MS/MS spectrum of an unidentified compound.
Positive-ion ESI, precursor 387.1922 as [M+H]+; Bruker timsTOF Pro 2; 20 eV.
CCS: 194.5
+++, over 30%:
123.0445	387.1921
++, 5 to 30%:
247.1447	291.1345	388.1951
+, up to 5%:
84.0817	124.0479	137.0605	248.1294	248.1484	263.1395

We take [M+H]+, so the intact neutral weighs 387.1922 - 1.0073 = 386.1849 Da.
Mass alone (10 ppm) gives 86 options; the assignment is C21H26N2O5, error +1.9 ppm, RDBE 10.
Interpretation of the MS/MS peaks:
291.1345 C15H19N2O4+, loss of C6H8O
248.1294 C14H18NO3+, loss of C7H9NO2
247.1447 C14H19N2O2+, loss of C7H8O3
123.0445 C7H7O2+, loss of C14H20N2O3
Fragment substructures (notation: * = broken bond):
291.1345 *C(=O)NC1CCN(C(=O)COc2ccccc2OC)CC1
248.1294 *C1CCN(C(=O)COc2ccccc2OC)CC1
Record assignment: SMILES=COc1ccccc1OCC(=O)N1CCC(NC(=O)c2cc(C)oc2C)CC1; formula=C21H26N2O5
Positional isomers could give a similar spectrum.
